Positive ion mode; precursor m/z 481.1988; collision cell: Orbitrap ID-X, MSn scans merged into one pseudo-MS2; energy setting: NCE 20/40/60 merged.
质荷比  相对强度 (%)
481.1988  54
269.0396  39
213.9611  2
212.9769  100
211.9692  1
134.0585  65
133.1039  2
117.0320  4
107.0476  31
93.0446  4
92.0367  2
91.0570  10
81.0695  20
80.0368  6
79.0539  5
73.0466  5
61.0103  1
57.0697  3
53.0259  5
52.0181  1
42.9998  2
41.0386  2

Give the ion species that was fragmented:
[M+H]+
Deduce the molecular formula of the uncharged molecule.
C22H37BrN4OSi
Proposed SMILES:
n1(C2CCC(O[Si](C)(C)C(C)(C)C)CC2)cc(Br)c2cnc(NCCCC)nc21
